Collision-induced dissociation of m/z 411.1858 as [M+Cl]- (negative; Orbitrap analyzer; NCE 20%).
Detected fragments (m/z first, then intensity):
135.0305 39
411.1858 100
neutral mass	376.2162
formula	C21H29FN2O3
precursor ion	C21H29ClFN2O3-
